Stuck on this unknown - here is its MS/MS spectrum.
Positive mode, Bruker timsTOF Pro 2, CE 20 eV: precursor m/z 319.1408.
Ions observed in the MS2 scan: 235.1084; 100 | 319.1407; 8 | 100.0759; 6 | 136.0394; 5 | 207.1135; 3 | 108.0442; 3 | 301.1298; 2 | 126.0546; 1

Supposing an [M+H]+ ion, M works out to 319.1408 - 1.0073 = 318.1335 Da.
Note: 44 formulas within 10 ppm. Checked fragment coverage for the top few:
C12H19FN4O5 -1.3 ppm, 100%
C15H18N4O4 +2.3 ppm, 100%
C10H19ClN8O2 +4.9 ppm, 100%
Candidate C15H18N4O4 preferred (+2.3 ppm, RDBE 9); candidates such as C12H19FN4O5 achieve the same coverage only with more heteroatom kinds.
Observed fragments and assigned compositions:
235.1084 C12H15N2O3+, loss of C3H4N2O
136.0394 C7H6NO2+, loss of C8H13N3O2
100.0759 C5H10NO+, loss of C10H9N3O3; methylene-morpholinium
Which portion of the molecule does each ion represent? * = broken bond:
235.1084 *C1C(C)OCCN1C(=O)c1cc(C2CC2)no1
136.0394 *C(=O)c1cc(C2CC2)no1
100.0759 *C1C(C)OCCN1*
Spectrum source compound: Cc1noc(C2C(C)OCCN2C(=O)c2cc(C3CC3)no2)n1, C15H18N4O4.
